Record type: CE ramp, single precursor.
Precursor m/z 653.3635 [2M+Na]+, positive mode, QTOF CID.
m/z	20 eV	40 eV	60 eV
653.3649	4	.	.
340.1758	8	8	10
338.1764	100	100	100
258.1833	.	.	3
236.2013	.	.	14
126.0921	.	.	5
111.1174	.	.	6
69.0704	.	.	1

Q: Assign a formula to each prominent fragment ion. 338.1764 C16H29NNaO3S+, 236.2013 C15H26NO+
What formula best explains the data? C16H29NO3S
Report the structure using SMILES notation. CN(C(=O)CC1(CS(C)(=O)=O)CC1)C1CCCCCCC1
